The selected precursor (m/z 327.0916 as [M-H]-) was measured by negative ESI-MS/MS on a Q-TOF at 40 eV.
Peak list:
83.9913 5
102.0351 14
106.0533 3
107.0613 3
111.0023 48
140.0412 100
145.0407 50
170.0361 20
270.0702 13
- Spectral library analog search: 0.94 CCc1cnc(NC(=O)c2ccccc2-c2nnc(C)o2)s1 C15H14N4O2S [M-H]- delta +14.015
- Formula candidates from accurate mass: C16H16N4O2S (-1.6 ppm), C8H18ClFN8OS (-2.5 ppm), C17H22Cl2O2 (-2.5 ppm), C14H23Cl2FO3 (-5.9 ppm), C9H10F2N10O2 (+9.9 ppm); 69 CHNOPSFCl formulas within 10 ppm
- Determine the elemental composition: C16H16N4O2S
- Exercise: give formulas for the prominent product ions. 170.0361 C9H4N3O-; 145.0407 C8H5N2O-; 140.0412 C6H8N2S-; 111.0023 C4H3N2S-; 102.0351 C7H4N-
- Assign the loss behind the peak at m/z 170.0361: C7H11NOS
- SMILES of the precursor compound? CCCc1cnc(NC(=O)c2ccccc2-c2nnc(C)o2)s1
